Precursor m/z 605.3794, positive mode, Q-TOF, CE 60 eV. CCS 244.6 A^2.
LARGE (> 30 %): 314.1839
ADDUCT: [2M+Na]+
NEUTRAL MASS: 291.1947
FORMULA: C16H25N3O2
FRAGMENTS: 314.1839 C16H25N3NaO2+
